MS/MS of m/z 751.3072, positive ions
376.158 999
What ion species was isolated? [2M+H]+
Give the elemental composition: C18H19F2N5O2
Which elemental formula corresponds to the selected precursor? C36H39F4N10O4+
Fragment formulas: 376.158 C18H20F2N5O2+
Instrument: Bruker timsTOF Pro 2
Which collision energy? 20 eV
CCS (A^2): 282.4
